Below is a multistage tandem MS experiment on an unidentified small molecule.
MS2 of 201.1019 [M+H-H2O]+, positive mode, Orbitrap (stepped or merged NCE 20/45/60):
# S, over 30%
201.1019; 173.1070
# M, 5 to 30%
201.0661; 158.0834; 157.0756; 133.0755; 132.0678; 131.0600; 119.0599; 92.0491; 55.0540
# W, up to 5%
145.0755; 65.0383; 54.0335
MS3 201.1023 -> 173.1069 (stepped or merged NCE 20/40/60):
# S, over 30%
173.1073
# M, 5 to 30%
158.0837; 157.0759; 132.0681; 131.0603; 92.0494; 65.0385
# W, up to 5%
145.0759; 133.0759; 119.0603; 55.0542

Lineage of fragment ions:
C12H13N2O+ -(CO)-> C11H13N2+
Formula: C12H14N2O2
Smiles: O=C(O)C(C)(C)Cc1nc2ccccc2[nH]1
